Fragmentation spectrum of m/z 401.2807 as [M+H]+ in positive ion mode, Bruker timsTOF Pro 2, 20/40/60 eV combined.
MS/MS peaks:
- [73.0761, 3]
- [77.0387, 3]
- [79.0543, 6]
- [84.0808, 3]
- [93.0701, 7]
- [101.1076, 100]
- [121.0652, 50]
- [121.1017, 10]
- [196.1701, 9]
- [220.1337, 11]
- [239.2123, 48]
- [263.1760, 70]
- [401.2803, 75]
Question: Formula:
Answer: C24H36N2O3
Question: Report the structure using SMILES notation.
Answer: COc1ccc(CCC(=O)N2CCCN(C(=O)CCC3CCCCC3)CC2)cc1
